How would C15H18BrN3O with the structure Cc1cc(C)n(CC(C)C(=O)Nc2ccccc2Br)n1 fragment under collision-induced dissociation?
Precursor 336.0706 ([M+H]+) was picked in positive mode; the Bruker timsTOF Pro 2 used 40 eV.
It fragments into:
intense, >30%: m/z 69.034 [C4H5O+],109.076 [C6H9N2+],165.103 [C9H13N2O+]
moderate, 5-30%: m/z 97.076 [C5H9N2+],146.060 [C9H8NO+],161.084 [C10H11NO+],169.960 [C6H5BrN+],197.955 [C7H5BrNO+],212.007 [C9H11BrN+],221.992 [C10H9BrN+],240.002 [C10H11BrNO+]
Ion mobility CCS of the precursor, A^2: 168.9
